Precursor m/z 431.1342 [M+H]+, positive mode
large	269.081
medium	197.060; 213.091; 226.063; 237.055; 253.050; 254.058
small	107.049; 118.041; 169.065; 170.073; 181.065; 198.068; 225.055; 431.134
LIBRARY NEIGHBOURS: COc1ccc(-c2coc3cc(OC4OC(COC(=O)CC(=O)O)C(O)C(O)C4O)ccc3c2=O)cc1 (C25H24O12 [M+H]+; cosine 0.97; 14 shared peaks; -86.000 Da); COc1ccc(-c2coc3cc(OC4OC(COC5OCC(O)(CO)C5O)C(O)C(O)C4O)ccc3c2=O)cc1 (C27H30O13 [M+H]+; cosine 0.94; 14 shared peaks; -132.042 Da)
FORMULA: C22H22O9
RDBE: 12
SMILES: COc1ccc(-c2coc3cc(OC4OC(CO)C(O)C(O)C4O)ccc3c2=O)cc1
NAME: Ononin
MAIN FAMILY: Fabaceae
INSTRUMENT: Orbitrap ID-X, MSn scans merged into one pseudo-MS2
COLLISION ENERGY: NCE 15/20/40/60 merged
